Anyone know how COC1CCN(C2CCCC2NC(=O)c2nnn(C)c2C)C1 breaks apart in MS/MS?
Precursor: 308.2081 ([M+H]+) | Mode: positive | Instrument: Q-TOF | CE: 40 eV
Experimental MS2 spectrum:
30-100%:
96.045 [C5H6NO+],124.051 [C5H6N3O+],207.125 [C10H15N4O+]
5-30%:
113.071,136.113 [C9H14N+],141.078 [C5H9N4O+],151.124 [C9H15N2+],168.139 [C10H18NO+]
CCS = 174.6
